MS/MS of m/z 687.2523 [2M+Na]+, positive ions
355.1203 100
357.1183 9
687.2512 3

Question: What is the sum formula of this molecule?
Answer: C16H20N4O2S
Question: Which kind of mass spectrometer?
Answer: Bruker timsTOF Pro 2
Question: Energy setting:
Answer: 20/40/60 eV combined
Question: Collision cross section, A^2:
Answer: 252.7
